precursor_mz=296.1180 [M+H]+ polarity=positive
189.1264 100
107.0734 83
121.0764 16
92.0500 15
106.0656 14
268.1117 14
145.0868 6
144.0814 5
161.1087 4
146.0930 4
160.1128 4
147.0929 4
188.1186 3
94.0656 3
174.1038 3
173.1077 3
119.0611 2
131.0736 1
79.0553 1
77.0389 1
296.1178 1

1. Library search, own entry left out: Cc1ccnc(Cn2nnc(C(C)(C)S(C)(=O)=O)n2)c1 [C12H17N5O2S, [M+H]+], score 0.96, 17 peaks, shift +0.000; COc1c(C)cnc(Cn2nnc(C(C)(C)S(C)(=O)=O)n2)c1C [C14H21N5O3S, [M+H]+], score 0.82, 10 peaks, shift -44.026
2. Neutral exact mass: 295.1103
3. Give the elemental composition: C12H17N5O2S
4. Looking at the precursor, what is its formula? C12H18N5O2S+
5. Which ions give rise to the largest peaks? 107.0734 C7H9N+, 106.0656 C7H8N+, 94.0656 C6H8N+, 92.0500 C6H6N+
6. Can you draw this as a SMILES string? Cc1cccnc1Cn1nnc(C(C)(C)S(C)(=O)=O)n1
7. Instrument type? Bruker timsTOF Pro 2
8. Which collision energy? stepped 20/40/60 eV
9. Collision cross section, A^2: 162.3
